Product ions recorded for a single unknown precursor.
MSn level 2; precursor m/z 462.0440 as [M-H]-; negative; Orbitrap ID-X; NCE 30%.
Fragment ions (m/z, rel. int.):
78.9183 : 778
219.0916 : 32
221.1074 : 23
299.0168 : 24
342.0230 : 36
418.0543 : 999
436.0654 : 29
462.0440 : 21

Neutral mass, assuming [M-H]-: 462.0440 + 1.0073 = 463.0513 Da.
Elemental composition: C23H18BrN3O3, -4.1 ppm, RDBE 16.
What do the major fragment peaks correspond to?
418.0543 C22H17BrN3O-, loss of carbon dioxide (CO2)
78.9183 Br-, loss of C23H17N3O3; bromide
Bond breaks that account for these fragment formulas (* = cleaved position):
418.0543 *c1ccc(-n2c(C)cc(C=C(C#N)C(=O)Nc3cccc(Br)c3)c2C)cc1
Output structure Cc1cc(C=C(C#N)C(=O)Nc2cccc(Br)c2)c(C)n1-c1ccc(C(=O)O)cc1, formula C23H18BrN3O3.
